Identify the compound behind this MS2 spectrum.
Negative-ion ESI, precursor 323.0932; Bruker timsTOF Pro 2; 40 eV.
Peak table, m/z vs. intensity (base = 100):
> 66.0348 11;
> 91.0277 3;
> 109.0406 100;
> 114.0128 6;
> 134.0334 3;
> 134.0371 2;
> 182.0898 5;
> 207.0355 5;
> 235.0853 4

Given [M-H]-, one obtains M = 323.0932 + 1.0073 = 324.1005 Da.
Accurate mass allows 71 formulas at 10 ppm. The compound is C12H16N6O3S (+0.1 ppm, 8 rings plus double bonds).
Top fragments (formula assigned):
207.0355 C8H7N4OS-, loss of C4H8N2O2
114.0128 C3H4N3S-, loss of C9H11N3O3
109.0406 C5H5N2O-, loss of C7H10N4O2S
66.0348 C4H4N-, loss of C8H11N5O3S
This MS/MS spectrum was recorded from COC1CC(c2nc(C)no2)N(C(=O)Nc2nnc(C)s2)C1, which has the formula C12H16N6O3S.
